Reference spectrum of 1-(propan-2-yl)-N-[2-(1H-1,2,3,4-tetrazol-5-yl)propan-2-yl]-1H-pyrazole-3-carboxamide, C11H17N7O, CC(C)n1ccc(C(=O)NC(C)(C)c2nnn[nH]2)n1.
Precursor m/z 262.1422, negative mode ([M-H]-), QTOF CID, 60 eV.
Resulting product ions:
{"mz": [81.0450, 109.0507, 66.0338, 93.0444, 67.0288],
 "intensity": [100, 20, 17, 9, 4],
 "ann": ["", "C4H5N4-", "C4H4N-", "C5H5N2-", "C3H3N2-"]}
CCS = 171.8
